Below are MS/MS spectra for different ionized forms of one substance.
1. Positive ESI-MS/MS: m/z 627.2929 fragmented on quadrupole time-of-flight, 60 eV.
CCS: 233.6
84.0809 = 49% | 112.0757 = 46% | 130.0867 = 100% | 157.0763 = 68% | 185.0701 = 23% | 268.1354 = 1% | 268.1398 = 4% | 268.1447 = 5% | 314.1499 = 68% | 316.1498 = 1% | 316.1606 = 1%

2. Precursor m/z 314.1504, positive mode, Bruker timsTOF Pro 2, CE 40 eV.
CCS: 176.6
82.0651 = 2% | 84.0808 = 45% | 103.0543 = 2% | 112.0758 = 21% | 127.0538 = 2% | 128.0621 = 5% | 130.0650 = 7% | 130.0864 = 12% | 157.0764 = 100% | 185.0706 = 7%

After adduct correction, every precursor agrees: 313.1428 from 627.2929 as [2M+H]+, 313.1431 from 314.1504 as [M+H]+.
1. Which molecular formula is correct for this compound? C17H19N3O3
2. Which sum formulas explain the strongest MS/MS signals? from the [M+H]+ precursor, 185.0706 C11H9N2O+; 157.0764 C10H9N2+; 130.0864 C6H12NO2+; 112.0758 C6H10NO+; 84.0808 C5H10N+
3. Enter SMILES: CC1(C(=O)O)CCN(C(=O)Cc2ccc(-n3cccn3)cc2)C1
